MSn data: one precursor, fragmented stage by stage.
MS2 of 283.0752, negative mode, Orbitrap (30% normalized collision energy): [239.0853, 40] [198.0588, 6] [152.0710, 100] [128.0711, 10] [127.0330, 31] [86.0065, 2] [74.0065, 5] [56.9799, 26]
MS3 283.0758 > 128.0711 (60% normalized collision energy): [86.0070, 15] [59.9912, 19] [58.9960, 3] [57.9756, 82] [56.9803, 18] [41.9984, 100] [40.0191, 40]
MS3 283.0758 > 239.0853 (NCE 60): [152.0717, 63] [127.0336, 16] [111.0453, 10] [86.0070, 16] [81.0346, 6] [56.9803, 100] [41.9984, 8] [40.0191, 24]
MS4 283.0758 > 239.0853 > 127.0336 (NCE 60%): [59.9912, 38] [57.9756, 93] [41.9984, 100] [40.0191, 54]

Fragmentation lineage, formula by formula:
C12H15N2O4S- -(C6H5NO2S)-> C6H10NO2-
C12H15N2O4S- -(CO2)-> C11H15N2O2S- -(C6H8O2)-> C5H7N2S-
How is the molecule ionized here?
[M-H]-
Based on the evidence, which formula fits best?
C12H16N2O4S
Structure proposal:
O=C(O)c1csc(CCNC(=O)C2CCCCO2)n1
